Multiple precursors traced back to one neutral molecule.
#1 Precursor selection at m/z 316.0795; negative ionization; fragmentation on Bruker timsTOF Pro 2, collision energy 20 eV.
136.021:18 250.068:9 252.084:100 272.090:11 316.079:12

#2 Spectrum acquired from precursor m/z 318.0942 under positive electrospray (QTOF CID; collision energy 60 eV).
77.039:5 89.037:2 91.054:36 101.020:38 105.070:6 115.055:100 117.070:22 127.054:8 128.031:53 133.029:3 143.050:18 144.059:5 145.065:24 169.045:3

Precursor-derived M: 317.0868 from 316.0795 as [M-H]-, 317.0869 from 318.0942 as [M+H]+.
Formula: C17H13F2NO3
Fragments: from the [M+H]+ precursor, 145.065 C10H9O+; 128.031 C6H4F2N+; 117.070 C9H9+; 115.055 C9H7+; 91.054 C7H7+
Smiles: CC1(C(=O)Nc2ccc(F)cc2F)Cc2ccccc2C(=O)O1
Name: N-(2,4-difluorophenyl)-3-methyl-1-oxo-3,4-dihydro-1H-2-benzopyran-3-carboxamide
